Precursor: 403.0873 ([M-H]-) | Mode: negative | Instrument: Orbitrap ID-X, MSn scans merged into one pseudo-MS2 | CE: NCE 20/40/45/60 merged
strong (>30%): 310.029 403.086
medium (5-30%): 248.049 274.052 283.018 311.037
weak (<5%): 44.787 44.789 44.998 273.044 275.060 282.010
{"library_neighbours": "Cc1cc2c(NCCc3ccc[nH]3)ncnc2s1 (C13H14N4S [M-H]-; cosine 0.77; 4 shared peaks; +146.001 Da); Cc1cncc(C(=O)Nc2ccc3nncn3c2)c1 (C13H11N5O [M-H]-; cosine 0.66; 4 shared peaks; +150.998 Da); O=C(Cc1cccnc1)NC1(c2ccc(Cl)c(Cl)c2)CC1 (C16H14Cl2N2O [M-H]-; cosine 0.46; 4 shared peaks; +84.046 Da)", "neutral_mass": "404.0953", "candidate_formulas": "C13H24Cl2FN4O3P (-0.3 ppm), C19H18F2N4S2 (+1.2 ppm), C21H14ClFN6 (-1.7 ppm), C13H20F3N2O7P (-3.6 ppm), C12H21F5O7S (+4.4 ppm); 105 CHNOPSFCl formulas within 5 ppm", "formula": "C21H14ClFN6", "fragments": "310.029 C15H6ClFN5-; 283.018 C14H5ClFN4-; 274.052 C15H5FN5-", "rdbe": "17", "smiles": "N#Cc1cnc2cnc(NCc3cccnc3)cc2c1Nc1ccc(F)c(Cl)c1", "name": "Tpl2 Kinase Inhibitor"}
